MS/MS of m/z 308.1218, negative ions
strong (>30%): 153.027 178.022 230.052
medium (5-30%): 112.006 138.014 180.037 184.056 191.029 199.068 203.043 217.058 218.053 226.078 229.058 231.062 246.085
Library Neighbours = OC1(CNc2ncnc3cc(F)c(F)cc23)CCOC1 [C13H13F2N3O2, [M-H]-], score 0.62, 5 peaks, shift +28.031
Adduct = [M-H]-
Formula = C15H17F2N3O2
Fragments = 246.085 C13H10F2N3-, 230.052 C12H6F2N3-, 229.058 C13H7F2N2-, 218.053 C11H6F2N3-, 178.022 C8H2F2N3-
Smiles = c1(F)cc2c(NCC3(OC)CCOCC3)ncnc2cc1F
Instrument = Bruker timsTOF Pro 2
Collision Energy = 60 eV
Ccs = 179.7
